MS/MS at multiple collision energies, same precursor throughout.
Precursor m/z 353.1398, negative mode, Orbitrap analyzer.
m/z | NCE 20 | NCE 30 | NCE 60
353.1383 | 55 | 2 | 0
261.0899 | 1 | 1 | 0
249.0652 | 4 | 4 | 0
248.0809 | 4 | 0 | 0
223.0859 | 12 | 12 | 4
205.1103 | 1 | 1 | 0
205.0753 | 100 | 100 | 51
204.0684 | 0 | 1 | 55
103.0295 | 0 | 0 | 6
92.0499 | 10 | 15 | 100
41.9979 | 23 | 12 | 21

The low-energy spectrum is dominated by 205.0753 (C14H9N2-), the high-energy spectrum by 92.0499 (C6H6N-).
Which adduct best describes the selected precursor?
[M-H]-
Annotate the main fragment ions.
205.0753 C14H9N2-, 204.0684 C14H8N2-, 92.0499 C6H6N-, 41.9979 CNO-
Molecular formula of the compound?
C22H18N4O
Give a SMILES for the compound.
O=C(NCCc1ccncc1)c1cc(-c2ccccn2)nc2ccccc12
